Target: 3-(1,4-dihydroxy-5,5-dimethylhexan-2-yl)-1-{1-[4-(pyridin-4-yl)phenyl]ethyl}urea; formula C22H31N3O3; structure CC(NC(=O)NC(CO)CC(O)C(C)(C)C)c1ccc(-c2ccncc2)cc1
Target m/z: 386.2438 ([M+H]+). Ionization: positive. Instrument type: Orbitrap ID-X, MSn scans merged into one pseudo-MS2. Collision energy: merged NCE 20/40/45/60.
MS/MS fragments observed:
mz,intensity
154.065,26
155.073,51
167.073,7
181.076,13
182.084,12
182.096,33
183.104,9
187.063,6
199.123,5
210.079,4
225.102,100
386.243,12
